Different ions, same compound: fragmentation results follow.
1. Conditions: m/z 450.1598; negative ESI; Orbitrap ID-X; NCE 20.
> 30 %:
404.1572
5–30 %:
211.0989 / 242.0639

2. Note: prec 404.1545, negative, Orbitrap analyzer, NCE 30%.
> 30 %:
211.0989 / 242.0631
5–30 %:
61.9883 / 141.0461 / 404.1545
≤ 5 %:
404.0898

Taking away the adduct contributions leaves 405.1616 from 450.1598 as [M+HCOO]-; 405.1618 from 404.1545 as [M-H]-.
Which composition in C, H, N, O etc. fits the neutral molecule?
C22H23N5OS
Assign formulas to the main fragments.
from the [M-H]- precursor, 211.0989 C12H11N4-
What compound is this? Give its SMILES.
CCn1c(SCC(=O)NCCc2ccccc2)nnc1-c1c[nH]c2ccccc12
